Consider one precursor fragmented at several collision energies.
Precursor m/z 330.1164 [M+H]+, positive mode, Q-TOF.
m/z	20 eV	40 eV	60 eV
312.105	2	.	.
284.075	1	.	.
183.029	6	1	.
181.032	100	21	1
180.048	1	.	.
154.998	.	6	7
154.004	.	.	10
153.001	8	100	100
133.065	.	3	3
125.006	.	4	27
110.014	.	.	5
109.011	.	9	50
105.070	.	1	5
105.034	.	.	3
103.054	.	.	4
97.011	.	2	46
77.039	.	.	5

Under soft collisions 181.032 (C9H9O2S+) leads; under hard collisions 153.001 (C7H5O2S+) leads.
1. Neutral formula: C18H19NO3S
2. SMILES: CCS(=O)c1ccccc1C(=O)NC1c2ccccc2CC1O
